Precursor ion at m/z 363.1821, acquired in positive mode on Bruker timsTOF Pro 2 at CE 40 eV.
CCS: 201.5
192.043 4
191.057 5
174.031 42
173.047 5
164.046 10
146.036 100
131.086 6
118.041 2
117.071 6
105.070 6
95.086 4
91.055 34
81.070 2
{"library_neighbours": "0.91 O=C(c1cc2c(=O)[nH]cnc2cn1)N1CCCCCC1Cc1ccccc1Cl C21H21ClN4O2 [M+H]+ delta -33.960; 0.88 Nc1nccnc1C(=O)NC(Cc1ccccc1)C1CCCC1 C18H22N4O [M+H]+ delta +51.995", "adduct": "[M+H]+", "neutral_mass": "362.1743", "candidate_formulas": "C21H22N4O2 (+1.5 ppm), C16H23ClN8 (+3.9 ppm), C12H28ClFN4O5 (+4.4 ppm), C11H28FN4O6P (+4.9 ppm), C18H28F2O3S (+5.8 ppm); 68 CHNOPSFCl formulas within 10 ppm", "formula": "C21H22N4O2", "fragments": "174.031 C8H4N3O2+; 146.036 C7H4N3O+; 117.071 C9H9+; 105.070 C8H9+; 91.055 C7H7+", "smiles": "O=C(NCC1CCC(c2ccccc2)CC1)c1cc2c(=O)[nH]cnc2cn1", "name": "4-oxo-N-[(4-phenylcyclohexyl)methyl]-3H,4H-pyrido[3,4-d]pyrimidine-6-carboxamide"}
